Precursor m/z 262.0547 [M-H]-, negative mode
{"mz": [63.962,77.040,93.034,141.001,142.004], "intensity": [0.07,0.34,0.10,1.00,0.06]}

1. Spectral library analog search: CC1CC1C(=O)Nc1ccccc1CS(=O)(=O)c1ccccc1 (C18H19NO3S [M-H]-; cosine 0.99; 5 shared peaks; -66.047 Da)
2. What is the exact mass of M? 263.0616
3. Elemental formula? C13H13NO3S
4. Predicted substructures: phenol, aniline nitrogen, sulfonamide, benzene ring
5. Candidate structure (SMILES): Cc1ccc(NS(=O)(=O)c2ccccc2)c(O)c1
6. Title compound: N-(2-hydroxy-4-methylphenyl)benzenesulfonamide
7. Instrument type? Bruker timsTOF Pro 2
8. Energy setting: 40 eV
9. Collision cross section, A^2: 156.5
